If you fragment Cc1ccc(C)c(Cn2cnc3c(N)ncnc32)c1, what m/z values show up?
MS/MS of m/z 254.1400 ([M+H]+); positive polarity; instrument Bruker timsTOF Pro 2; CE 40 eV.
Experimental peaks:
# +++ >30%
119.0858
# ++ 5-30%
91.0546; 103.0545; 104.0622; 117.0702
# + <5%
77.0391; 79.0547; 93.0704; 115.0546
Ion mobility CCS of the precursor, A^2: 161.4
